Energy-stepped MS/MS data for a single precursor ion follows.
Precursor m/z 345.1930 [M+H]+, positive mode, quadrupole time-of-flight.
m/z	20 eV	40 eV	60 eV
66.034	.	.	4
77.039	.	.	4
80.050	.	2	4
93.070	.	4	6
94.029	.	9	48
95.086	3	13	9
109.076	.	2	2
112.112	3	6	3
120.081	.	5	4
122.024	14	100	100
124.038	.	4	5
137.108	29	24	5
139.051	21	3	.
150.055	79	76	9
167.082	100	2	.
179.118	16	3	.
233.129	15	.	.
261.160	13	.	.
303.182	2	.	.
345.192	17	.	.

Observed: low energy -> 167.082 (C8H11N2O2+) base peak; high energy -> 122.024 (C6H4NO2+) base peak.
Empirical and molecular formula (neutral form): C18H24N4O3
Canonical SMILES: CCOc1ncccc1C(=O)NC1(c2noc(C)n2)CCCCCC1
